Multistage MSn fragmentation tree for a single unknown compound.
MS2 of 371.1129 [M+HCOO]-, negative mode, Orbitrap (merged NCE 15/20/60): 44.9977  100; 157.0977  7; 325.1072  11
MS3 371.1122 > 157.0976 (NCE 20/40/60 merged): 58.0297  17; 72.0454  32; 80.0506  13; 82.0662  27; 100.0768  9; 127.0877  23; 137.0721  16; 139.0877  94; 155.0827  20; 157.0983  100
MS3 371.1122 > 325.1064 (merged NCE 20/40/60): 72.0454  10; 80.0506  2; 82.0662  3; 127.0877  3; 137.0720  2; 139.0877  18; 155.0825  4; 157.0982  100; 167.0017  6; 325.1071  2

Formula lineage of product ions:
C15H20ClN4O5- -(C8H7ClN2O3)-> C7H13N2O2-
C15H20ClN4O5- -(CH2O2)-> C14H18ClN4O3-
Which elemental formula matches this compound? C14H19ClN4O3. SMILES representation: CNC(=O)CC1CN(C(=O)NCc2ncccc2Cl)CC1O.
